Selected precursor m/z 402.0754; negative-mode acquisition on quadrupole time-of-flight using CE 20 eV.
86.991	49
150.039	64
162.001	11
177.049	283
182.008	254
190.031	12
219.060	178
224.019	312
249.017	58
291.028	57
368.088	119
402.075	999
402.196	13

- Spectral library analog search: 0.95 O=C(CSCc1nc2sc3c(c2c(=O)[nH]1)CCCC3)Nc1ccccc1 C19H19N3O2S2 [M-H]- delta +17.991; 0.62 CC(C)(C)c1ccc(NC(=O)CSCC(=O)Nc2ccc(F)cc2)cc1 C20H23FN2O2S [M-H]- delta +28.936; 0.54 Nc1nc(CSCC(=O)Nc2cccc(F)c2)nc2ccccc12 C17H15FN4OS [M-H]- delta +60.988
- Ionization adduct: [M-H]-
- Neutral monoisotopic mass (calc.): 403.0824
- State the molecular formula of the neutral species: C19H18FN3O2S2
- Assign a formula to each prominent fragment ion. 219.060 C11H11N2OS-, 182.008 C8H5FNOS-, 177.049 C9H9N2S-
- Degrees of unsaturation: 12
- Give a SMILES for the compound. O=C(CSCc1nc2sc3c(c2c(=O)[nH]1)CCCC3)Nc1ccc(F)cc1
